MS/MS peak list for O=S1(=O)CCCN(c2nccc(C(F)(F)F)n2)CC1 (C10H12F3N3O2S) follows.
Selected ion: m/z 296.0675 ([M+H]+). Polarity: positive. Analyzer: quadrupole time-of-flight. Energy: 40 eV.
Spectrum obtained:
107.0169:8[C3H7O2S+] 129.0266:4 133.0326:8[C5H9O2S+] 148.0256:15 156.0393:8 163.0443:5 164.0436:4[C5H5F3N3+] 169.0451:5 170.0531:7 174.0278:5[C6H3F3N3+] 176.0436:100[C6H5F3N3+] 187.0483:5[C8H6F3N2+] 188.0447:26 190.0595:38[C7H7F3N3+] 202.0594:24[C8H7F3N3+] 203.0670:10 204.0749:11[C8H9F3N3+] 216.0750:63[C9H9F3N3+] 230.0911:8[C10H11F3N3+] 296.0688:7[C10H13F3N3O2S+]
